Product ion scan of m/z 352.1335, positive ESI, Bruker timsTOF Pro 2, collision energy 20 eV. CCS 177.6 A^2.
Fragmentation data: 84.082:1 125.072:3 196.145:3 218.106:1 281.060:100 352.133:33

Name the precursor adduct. [M+H]+
Calculated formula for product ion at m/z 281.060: C12H13N2O4S+
Which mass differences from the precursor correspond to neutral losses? C4H9N (pyrrolidine) to 281.060
Candidate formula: C16H21N3O4S
RDB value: 8
Structure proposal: CC(C)c1nnc(COc2ccccc2S(=O)(=O)N2CCCC2)o1
